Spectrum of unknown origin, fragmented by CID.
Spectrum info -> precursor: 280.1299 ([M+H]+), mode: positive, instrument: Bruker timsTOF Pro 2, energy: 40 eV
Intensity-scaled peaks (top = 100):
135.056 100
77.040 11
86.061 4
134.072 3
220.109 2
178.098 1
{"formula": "C13H17N3O4", "groups": "carboxylic acid, amide, morpholine, pyrazole", "smiles": "O=C(O)CC1COCCN1C(=O)c1cc(C2CC2)[nH]n1"}
